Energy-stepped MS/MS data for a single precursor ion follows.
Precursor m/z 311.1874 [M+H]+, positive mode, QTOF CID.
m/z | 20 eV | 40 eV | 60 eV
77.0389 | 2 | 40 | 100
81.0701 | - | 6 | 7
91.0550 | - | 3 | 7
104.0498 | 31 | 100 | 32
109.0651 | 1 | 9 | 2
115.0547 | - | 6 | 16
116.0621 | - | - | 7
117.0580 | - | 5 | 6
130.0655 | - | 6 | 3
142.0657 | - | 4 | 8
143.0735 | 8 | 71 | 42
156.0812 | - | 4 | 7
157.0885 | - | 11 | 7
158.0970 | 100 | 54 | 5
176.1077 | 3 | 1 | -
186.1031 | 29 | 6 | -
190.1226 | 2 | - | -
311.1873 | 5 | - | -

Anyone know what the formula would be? C18H22N4O. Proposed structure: c1ccccc1-n1cc(C(C)(C)NC(=O)C2C3CCCC32)nn1.
